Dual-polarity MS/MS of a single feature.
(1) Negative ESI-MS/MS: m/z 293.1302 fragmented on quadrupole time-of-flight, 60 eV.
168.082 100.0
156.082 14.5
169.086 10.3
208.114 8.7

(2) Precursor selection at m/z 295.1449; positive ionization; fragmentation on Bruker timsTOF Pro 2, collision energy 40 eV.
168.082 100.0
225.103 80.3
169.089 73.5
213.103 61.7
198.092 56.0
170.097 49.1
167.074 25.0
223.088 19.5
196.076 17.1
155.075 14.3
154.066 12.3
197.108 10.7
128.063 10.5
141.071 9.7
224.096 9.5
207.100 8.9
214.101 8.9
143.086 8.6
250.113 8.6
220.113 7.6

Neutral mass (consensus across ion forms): 294.1375 from 293.1302 as [M-H]-; 294.1376 from 295.1449 as [M+H]+
{"formula": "C18H18N2O2", "fragments": "from the [M+H]+ precursor, 225.103 C14H13N2O+; 213.103 C13H13N2O+; 198.092 C13H12NO+; 169.089 C12H11N+; 168.082 C12H10N+", "smiles": "Cc1cccc(-c2cncc(C(=O)NC3C4COCC43)c2)c1"}
